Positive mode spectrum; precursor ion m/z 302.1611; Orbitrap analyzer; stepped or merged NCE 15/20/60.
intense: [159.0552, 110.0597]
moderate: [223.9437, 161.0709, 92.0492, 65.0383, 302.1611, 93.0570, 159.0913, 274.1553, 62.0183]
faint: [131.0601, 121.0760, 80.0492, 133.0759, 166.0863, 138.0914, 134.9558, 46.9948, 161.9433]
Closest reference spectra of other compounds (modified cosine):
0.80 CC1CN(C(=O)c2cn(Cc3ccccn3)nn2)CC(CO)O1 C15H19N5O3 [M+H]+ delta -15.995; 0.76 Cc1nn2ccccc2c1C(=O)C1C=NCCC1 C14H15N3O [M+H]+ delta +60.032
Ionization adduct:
[M+H]+
Which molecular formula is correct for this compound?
C15H19N5O2
Precursor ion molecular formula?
C15H20N5O2+
Neutral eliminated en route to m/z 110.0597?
C9H12N4O
Functional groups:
amide; pyridine
Structure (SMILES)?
CC1CCOCCN1C(=O)c1cn(Cc2ccccn2)nn1
